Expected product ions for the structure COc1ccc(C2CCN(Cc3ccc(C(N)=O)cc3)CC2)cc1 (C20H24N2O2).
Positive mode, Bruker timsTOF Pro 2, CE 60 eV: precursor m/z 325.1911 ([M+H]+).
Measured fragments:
[77.0393,9] "C6H5+"
[79.0548,7] "C6H7+"
[89.0392,2] "C7H5+"
[106.0656,100] "C7H8N+"
[134.0605,4] "C8H8NO+"
